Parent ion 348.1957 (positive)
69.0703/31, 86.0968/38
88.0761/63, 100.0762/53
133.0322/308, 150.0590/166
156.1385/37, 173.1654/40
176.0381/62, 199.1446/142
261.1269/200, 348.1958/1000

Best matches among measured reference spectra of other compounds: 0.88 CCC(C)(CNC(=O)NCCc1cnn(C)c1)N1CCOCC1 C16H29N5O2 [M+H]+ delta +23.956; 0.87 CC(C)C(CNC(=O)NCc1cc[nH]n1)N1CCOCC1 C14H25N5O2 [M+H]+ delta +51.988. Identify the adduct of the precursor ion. [M+H]+. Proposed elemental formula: C15H29N3O4S. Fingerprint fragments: 100.0762 = methylene-morpholinium. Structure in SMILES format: CC(C)C(CNC(=O)NCC1CCS(=O)(=O)C1)N1CCOCC1. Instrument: Bruker timsTOF Pro 2. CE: stepped 20/40/60 eV. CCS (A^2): 175.7.
